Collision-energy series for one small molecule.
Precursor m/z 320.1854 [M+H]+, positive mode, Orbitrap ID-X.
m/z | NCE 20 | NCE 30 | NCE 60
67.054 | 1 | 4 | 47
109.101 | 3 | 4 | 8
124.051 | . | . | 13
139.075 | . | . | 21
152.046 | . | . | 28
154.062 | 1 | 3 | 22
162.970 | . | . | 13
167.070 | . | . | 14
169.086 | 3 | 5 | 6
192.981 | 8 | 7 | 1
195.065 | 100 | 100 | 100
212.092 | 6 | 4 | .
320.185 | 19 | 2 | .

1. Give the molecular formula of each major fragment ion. 195.065 C10H11O4+, 167.070 C9H11O3+, 154.062 C8H10O3+, 152.046 C8H8O3+, 139.075 C8H11O2+, 124.051 C7H8O2+, 67.054 C5H7+
2. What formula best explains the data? C18H25NO4
3. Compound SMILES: COc1cc(C(=O)NCCC2=CCCCC2)cc(OC)c1OC
